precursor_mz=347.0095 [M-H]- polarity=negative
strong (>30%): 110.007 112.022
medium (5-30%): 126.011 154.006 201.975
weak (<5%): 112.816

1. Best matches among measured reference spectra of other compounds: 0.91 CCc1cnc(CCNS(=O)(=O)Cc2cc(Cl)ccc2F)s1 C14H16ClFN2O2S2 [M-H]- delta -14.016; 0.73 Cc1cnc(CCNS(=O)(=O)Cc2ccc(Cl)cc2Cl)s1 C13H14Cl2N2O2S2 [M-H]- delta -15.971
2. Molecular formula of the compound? C13H14ClFN2O2S2
3. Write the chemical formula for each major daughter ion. 201.975 C7H5ClNO2S-, 112.022 C5H6NS-, 110.007 C5H4NS-
4. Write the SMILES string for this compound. Cc1cnc(CCNS(=O)(=O)Cc2cc(Cl)ccc2F)s1
5. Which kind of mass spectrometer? Bruker timsTOF Pro 2
6. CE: 40 eV
7. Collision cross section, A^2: 183.8
